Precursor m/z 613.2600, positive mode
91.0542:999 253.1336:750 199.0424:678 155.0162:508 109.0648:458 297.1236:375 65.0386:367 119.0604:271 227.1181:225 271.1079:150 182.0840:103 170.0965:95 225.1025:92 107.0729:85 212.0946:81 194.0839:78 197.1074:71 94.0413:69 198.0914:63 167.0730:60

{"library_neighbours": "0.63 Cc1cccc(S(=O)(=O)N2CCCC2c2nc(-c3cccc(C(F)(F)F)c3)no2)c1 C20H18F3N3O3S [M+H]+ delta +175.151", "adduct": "[M+H]+", "neutral_mass": "612.2505", "formula": "C32H40N2O8S", "fragments": "253.1336 C16H17N2O+, 199.0424 C9H11O3S+, 91.0542 C7H7+", "diagnostic_ions": "91.0542 = benzyl/tropylium", "groups": "carbamate, benzene ring, pyridine", "smiles": "c1cc(S(=O)(=O)OCCOCCOCCOc2ccc(C=Cc3ccc(N(C)C(=O)OC(C)(C)C)cc3)cn2)ccc1C", "instrument": "Orbitrap ID-X, MSn scans merged into one pseudo-MS2", "collision_energy": "NCE 20/30/40/60 merged"}
